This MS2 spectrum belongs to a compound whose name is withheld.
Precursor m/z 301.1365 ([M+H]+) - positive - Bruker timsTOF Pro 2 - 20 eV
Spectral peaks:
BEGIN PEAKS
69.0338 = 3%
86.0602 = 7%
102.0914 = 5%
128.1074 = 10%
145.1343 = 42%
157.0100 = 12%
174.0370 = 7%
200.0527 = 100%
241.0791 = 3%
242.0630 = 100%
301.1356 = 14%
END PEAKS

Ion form [M+H]+; neutral M computed as 301.1365 - 1.0073 = 300.1292.
Taking C14H18F2N2O3 from the 37 candidates at 10 ppm (+2.2 ppm error, RDBE 6).
Fragment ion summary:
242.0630 C11H10F2NO3+, loss of C3H9N
200.0527 C9H8F2NO2+, loss of C5H11NO
174.0370 C7H6F2NO2+, loss of C7H13NO
157.0100 C7H3F2O2+, loss of C7H16N2O
145.1343 C7H17N2O+, loss of C7H2F2O2
128.1074 C7H14NO+, loss of C7H5F2NO2
102.0914 C5H12NO+, loss of C9H7F2NO2
86.0602 C4H8NO+, loss of C10H11F2NO2
69.0338 C4H5O+, loss of C10H14F2N2O2
Fragments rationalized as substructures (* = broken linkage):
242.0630 *C(=O)CC(C)NC(=O)c1c(O)cc(F)cc1F
200.0527 *C(C)NC(=O)c1c(O)cc(F)cc1F
174.0370 *NC(=O)c1c(O)cc(F)cc1F
157.0100 *C(=O)c1c(O)cc(F)cc1F
With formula C14H18F2N2O3, the structure that explains the spectrum is CC(C)NC(=O)CC(C)NC(=O)c1c(O)cc(F)cc1F.
